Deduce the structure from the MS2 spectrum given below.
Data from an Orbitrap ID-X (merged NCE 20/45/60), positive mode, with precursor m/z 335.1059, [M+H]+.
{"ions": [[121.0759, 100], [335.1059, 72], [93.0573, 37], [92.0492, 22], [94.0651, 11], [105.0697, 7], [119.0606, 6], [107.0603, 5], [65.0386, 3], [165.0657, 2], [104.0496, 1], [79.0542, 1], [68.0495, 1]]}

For [M+H]+ the neutral molecule weighs 335.1059 - 1.0073 = 334.0986.
Elemental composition C16H18N2O4S (-0.3 ppm, RDBE 9), picked from 45 formulas within 5 ppm.
Going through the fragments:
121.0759 C7H9N2+, loss of C9H10O4S
105.0697 C8H9+, loss of C8H10N2O4S
94.0651 C6H8N+, loss of C10H11NO4S
93.0573 C6H7N+, loss of C10H12NO4S
92.0492 C6H6N+, loss of C10H13NO4S
Cleaved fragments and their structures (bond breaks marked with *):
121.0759 *CN(*)Cc1cccnc1
105.0697 *c1ccccc1CC
94.0651 *Cc1cccnc1
93.0573 *Cc1cccnc1
The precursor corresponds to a C16H18N2O4S species with structure CCc1ccccc1S(=O)(=O)N(CC(=O)O)Cc1cccnc1.
